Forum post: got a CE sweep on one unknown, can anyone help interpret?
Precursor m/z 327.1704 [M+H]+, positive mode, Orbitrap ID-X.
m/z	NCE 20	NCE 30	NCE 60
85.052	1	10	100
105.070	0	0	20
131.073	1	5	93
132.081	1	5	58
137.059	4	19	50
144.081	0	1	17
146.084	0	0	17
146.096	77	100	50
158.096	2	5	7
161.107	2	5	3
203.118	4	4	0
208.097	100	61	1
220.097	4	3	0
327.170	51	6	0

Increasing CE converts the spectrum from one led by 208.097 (C11H14NO3+) to one led by 85.052 (C4H7NO+).
1. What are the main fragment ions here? 208.097 C11H14NO3+; 146.096 C10H12N+; 146.084 C9H10N2+; 144.081 C10H10N+; 137.059 C8H9O2+; 132.081 C9H10N+; 131.073 C9H9N+; 105.070 C8H9+
2. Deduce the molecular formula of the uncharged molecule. C19H22N2O3
3. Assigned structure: COc1cccc(OCC(=O)N2CCN(C)c3ccccc3C2)c1
